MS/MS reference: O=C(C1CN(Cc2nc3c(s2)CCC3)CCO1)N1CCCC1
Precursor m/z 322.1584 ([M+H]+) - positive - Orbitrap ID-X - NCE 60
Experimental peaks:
197.129 5 C10H17N2O2+
185.129 5 C9H17N2O2+
152.016 44 C7H6NOS+
138.037 100 C7H8NS+
126.091 8 C7H12NO+
124.021 11 C6H6NS+
111.026 3
100.076 5 C5H10NO+
97.011 10
96.044 6 C5H6NO+
88.075 3 C4H10NO+
86.060 7 C4H8NO+
84.081 6 C5H10N+
72.081 5 C4H10N+
70.065 4 C4H8N+
